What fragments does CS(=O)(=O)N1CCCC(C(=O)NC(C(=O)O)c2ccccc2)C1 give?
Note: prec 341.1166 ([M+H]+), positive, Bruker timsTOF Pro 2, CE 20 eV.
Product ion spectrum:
106.0652	583	C7H8N+
135.0447	52	C8H7O2+
152.0702	143	C8H10NO2+
162.0585	638	C6H12NO2S+
164.0552	41
190.0534	395	C7H12NO3S+
192.0478	29
207.0788	26	C7H15N2O3S+
295.1114	999	C14H19N2O3S+
341.1166	100	C15H21N2O5S+
Ion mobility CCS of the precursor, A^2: 176.0
